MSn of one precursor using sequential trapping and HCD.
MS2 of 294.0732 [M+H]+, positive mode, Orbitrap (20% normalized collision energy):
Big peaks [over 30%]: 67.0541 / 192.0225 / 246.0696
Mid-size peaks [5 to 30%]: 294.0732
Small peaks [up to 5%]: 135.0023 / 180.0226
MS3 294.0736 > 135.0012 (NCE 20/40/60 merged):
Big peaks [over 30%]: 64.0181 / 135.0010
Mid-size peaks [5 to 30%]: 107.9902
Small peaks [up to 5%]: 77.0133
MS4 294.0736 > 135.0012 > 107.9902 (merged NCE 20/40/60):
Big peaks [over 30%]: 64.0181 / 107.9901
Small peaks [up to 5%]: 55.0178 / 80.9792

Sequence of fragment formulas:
C13H16N3OS2+ -(C7H13NOS)-> C6H3N2S+ -(CHN)-> C5H2NS+
Question: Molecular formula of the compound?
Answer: C13H15N3OS2
Question: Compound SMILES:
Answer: CSCC1CCCN1C(=O)c1ncnc2sccc12
